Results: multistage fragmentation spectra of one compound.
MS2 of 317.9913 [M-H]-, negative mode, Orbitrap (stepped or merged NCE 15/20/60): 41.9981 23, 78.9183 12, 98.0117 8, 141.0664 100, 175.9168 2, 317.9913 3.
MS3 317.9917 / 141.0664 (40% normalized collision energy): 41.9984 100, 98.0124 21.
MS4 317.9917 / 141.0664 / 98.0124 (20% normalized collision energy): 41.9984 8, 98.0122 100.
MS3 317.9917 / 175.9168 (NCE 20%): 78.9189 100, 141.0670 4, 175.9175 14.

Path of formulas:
C10H13BrN3O2S-, minus C4H4BrNS gives C6H9N2O2-, minus C3H7 gives C3H2N2O2-
C10H13BrN3O2S-, minus C6H10N2O2 gives C4H3BrNS-
Question: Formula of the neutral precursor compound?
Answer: C10H14BrN3O2S
Question: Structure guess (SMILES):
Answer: CC(C)C(NC(=O)Nc1cscc1Br)C(N)=O
